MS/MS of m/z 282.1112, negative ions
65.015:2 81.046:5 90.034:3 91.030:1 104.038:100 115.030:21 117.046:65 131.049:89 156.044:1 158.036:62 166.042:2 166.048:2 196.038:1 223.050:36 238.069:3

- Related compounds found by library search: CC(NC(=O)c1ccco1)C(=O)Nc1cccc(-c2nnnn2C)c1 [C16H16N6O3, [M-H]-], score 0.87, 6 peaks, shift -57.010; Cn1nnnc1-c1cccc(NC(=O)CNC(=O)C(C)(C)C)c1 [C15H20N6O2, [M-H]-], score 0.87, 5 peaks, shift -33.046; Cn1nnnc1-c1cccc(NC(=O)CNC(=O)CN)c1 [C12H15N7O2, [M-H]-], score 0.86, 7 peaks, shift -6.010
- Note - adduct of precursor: [M-H]-
- So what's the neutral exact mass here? 283.1182
- State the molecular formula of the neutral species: C13H13N7O
- Loss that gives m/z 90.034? C7H8N6O
- Predicted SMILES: Cn1cc(C(=O)Nc2cccc(-c3nnnn3C)c2)cn1
- Which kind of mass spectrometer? Bruker timsTOF Pro 2
- CE: 60 eV
- Collision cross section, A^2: 168.6
